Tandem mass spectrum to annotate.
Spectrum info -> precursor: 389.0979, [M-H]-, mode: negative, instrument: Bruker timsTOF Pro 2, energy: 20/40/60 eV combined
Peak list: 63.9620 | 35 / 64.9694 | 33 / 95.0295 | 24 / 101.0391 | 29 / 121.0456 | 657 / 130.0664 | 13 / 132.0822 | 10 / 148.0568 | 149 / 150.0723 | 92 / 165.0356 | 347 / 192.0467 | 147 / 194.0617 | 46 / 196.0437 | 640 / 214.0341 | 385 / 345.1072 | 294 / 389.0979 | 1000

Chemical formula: C19H19FN2O4S
Which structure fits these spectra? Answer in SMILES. O=C(O)c1cc(F)cc2c1CN(S(=O)(=O)N1CCc3ccccc3C1)CC2
